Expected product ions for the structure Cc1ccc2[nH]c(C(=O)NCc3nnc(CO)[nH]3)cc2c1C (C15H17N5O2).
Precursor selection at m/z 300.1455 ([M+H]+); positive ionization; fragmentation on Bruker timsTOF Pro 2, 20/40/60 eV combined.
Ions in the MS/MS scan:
strong (>30%): 117.071 172.076 [C11H10NO+]
medium (5-30%): 144.081 [C10H10N+] 155.057 [C5H7N4O2+]
weak (<5%): 91.055 115.055 [C9H7+] 137.046 [C5H5N4O+] 146.097 [C10H12N+] 300.147 [C15H18N5O2+]
